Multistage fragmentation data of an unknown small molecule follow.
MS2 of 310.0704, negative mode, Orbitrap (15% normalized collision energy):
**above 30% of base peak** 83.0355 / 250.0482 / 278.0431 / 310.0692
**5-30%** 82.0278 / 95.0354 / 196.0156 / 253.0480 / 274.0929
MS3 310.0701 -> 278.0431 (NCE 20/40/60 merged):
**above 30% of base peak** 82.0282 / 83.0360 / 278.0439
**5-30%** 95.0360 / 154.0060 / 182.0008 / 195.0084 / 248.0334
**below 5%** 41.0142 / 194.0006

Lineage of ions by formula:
C12H13ClN5O3- -(CH4O)-> C11H9ClN5O2-
{"adduct": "[M-H]-", "formula": "C12H14ClN5O3", "smiles": "COc1cc(CNc2ncn[nH]2)cc(Cl)c1OCC(N)=O"}
